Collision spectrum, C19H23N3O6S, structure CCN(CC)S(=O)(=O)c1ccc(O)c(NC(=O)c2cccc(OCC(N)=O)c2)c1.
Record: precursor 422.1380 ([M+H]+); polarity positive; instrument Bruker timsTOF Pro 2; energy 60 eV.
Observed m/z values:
77.039 = 14
93.034 = 12
105.034 = 29
121.029 = 80
132.045 = 26
133.029 = 49
150.055 = 16
178.050 = 100
CCS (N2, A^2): 189.6
